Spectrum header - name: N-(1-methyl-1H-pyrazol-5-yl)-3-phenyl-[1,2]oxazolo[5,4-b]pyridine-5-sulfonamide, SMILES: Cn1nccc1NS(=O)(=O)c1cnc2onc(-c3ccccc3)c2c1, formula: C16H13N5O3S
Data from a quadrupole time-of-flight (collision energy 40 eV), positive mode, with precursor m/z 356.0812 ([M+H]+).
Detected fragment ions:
69.0455 6 C3H5N2+
96.0561 97 C4H6N3+
97.0637 29
140.0503 6
141.0579 6
160.0182 13
168.0452 13
168.0689 38
169.0527 12
195.0563 34 C12H7N2O+
196.0640 100
261.0336 10 C12H9N2O3S+
CCS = 189.1
